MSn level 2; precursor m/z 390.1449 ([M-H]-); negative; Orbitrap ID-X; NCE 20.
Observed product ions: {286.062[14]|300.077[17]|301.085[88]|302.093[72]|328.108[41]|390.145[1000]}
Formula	C22H21N3O4
Smiles	C#Cc1cccc(Nc2ncnc3cc4c(cc23)OCCOCCOCCO4)c1
Name	Icotinib
